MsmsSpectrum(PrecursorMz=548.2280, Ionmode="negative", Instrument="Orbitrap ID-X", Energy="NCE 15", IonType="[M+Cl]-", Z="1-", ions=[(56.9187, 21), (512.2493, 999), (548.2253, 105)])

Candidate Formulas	C22H40FNO11 (+0.1 ppm), C26H35N5O6 (-0.3 ppm), C21H36ClN9O4 (+1.4 ppm), C26H40FNO6S (+5.0 ppm); 99 CHNOPSFCl formulas within 5 ppm
Formula	C26H35N5O6
Class	Carboxylic acids and derivatives / Amino acids, peptides, and analogues
Smiles	CC(NC(=O)C(N)Cc1ccc(O)cc1)C(=O)NCC(=O)N(C)C(Cc1ccccc1)C(=O)NCCO
Name	DAMGO
